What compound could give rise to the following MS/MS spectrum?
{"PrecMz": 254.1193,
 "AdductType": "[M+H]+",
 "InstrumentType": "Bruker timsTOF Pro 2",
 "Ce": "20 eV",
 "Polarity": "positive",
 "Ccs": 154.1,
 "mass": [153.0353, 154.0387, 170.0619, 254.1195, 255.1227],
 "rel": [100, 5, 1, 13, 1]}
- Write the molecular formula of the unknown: C13H16FNO3
- Molecular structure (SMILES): COc1ccc(C(=O)NCC2CCCO2)cc1F
